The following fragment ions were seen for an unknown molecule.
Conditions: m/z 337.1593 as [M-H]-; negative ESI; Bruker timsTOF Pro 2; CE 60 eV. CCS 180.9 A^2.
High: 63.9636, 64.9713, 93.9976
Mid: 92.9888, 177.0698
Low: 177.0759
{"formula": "C17H26N2O3S", "smiles": "CNS(=O)(=O)C1CCCN(C(=O)CCc2ccc(C)cc2C)C1"}
